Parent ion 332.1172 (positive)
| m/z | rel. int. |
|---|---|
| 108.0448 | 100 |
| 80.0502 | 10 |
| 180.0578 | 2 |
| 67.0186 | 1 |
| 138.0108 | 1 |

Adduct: [M+H]+
Formula: C17H18ClN3O2
Fragments: 108.0448 C6H6NO+, 80.0502 C5H6N+
Smiles: Cc1[nH]ccc1C(=O)NC1CCCN(c2ccccc2Cl)C1=O
Instrument: Bruker timsTOF Pro 2
Collision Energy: 60 eV
Ccs: 177.2
